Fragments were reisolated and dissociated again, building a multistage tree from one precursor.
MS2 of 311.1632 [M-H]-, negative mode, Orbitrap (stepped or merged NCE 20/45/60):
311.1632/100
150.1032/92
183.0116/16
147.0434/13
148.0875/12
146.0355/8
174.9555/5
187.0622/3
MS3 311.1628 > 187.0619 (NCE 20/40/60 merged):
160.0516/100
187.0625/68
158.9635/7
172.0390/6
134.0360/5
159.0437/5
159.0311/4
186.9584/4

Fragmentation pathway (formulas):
C16H19N6O- -(C7H12N2)-> C9H7N4O-
FORMULA	C16H20N6O
SMILES	COc1ccc2[nH]c(CN3CCC(c4ncc[nH]4)CC3)nc2n1
